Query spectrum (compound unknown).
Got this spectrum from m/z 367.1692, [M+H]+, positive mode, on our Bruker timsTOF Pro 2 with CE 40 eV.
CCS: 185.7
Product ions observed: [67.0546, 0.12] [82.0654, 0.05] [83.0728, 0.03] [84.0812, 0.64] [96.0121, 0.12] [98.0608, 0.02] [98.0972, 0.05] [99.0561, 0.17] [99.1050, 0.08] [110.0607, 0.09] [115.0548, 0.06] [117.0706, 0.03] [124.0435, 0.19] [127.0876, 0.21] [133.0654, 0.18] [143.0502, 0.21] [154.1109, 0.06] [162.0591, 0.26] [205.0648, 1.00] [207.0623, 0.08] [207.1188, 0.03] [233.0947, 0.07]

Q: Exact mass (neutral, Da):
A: 366.1613
Q: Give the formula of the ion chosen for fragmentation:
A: C18H27N2O4S+
Q: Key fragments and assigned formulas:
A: 162.0591 C6H12NO2S+, 143.0502 C10H7O+, 133.0654 C9H9O+, 124.0435 C3H10NO2S+, 110.0607 C6H8NO+, 96.0121 CH6NO2S+, 84.0812 C5H10N+, 67.0546 C5H7+
Q: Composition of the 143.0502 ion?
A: C10H7O+
Q: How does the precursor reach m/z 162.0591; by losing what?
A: C12H15NO2
Q: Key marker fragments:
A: 84.0812 = tetrahydropyridinium (piperidine type)
Q: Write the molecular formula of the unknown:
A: C18H26N2O4S
Q: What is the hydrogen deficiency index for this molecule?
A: 7
Q: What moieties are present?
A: amide; alcohol; sulfonamide; benzene ring; piperidine
Q: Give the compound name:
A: N-ethyl-N-[1-(2-hydroxy-2,3-dihydro-1H-indene-2-carbonyl)piperidin-4-yl]methanesulfonamide
Q: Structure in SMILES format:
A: CCN(C1CCN(C(=O)C2(O)Cc3ccccc3C2)CC1)S(C)(=O)=O
